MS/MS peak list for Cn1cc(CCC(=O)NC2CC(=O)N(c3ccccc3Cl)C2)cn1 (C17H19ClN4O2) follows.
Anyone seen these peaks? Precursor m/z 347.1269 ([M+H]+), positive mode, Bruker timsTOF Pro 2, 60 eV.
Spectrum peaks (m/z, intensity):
|m/z|intensidad (%)|asignación|
|:-:|:-:|:-:|
|95.0611|28.9|C5H7N2+|
|103.0550|2.9||
|111.0001|26.6|C6H4Cl+|
|117.0577|8.4|C8H7N+|
|125.0157|3.3|C7H6Cl+|
|126.0111|2.6|C6H5ClN+|
|130.0656|100.0|C9H8N+|
|138.0110|68.8|C7H5ClN+|
|152.0267|2.8|C8H7ClN+|
|159.0682|7.7||
|164.0268|3.8|C9H7ClN+|
|166.0423|20.1|C9H9ClN+|
|194.0376|27.3|C10H9ClNO+|
